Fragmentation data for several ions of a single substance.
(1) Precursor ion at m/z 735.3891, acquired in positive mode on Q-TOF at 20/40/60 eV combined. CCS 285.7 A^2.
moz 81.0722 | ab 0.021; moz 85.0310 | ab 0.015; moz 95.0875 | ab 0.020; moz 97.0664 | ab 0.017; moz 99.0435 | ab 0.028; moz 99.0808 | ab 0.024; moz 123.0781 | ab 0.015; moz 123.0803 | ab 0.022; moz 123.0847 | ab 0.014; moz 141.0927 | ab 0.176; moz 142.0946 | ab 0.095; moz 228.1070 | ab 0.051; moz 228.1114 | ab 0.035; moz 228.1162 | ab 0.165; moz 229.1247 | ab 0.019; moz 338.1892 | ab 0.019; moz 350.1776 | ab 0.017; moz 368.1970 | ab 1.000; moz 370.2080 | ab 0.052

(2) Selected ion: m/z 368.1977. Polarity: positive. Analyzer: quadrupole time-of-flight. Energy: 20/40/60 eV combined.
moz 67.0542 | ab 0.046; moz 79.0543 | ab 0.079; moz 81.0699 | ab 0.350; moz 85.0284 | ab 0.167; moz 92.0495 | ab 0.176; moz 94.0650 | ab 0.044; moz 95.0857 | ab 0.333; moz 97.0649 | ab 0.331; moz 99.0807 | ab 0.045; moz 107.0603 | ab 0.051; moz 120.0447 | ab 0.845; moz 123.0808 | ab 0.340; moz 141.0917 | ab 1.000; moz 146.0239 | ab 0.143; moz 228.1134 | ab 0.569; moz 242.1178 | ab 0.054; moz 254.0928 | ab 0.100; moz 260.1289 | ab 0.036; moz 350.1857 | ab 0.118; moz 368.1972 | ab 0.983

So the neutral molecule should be 367.1909 from 735.3891 as [2M+H]+, 367.1904 from 368.1977 as [M+H]+.
{"formula": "C21H25N3O3", "fragments": "from the [M+H]+ precursor, 228.1134 C13H14N3O+; 141.0917 C8H13O2+; 123.0808 C8H11O+; 120.0447 C7H6NO+; 81.0699 C6H9+", "smiles": "O=C(CCC1CCCCO1)Nc1ccc(C(=O)NCc2ccncc2)cc1"}
